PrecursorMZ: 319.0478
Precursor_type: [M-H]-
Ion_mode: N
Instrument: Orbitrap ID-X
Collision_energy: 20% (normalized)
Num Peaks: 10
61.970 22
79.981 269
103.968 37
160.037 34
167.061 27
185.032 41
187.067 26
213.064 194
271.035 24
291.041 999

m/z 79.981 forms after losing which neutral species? C11H8F3N3
Which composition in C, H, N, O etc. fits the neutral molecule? C11H11F3N4O2S
Proposed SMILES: NS(=O)(=O)CCc1cn(-c2ccccc2C(F)(F)F)nn1
